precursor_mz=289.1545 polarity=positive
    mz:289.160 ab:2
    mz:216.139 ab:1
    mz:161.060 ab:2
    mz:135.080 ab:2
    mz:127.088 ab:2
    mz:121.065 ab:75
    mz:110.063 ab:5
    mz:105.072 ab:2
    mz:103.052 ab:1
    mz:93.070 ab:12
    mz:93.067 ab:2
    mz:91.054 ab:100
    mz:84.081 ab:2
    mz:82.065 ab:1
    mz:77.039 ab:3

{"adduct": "[M+H-CH3OH]+", "formula": "C17H24N2O4", "fragments": "121.065 C8H9O+; 93.070 C7H9+; 91.054 C7H7+", "diagnostic_ions": "91.054 = benzyl/tropylium; 77.039 = phenyl", "smiles": "O(C)CC1(C(N)=O)CCCN1C(=O)CCc1ccccc1OC", "name": "2-(methoxymethyl)-1-[3-(2-methoxyphenyl)propanoyl]pyrrolidine-2-carboxamide", "instrument": "Bruker timsTOF Pro 2", "collision_energy": "40 eV", "ccs": "159.3"}
